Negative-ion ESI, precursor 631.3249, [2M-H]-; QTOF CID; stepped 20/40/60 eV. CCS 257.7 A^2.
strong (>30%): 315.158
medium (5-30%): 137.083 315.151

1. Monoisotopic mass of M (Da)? 316.1648
2. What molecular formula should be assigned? C15H20N6O2
3. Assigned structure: COc1ccc(NC(=O)C2Cn3c(C)nnc3CN2C)c(C)n1
4. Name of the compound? N-(6-methoxy-2-methylpyridin-3-yl)-3,7-dimethyl-5H,6H,7H,8H-[1,2,4]triazolo[4,3-a]pyrazine-6-carboxamide
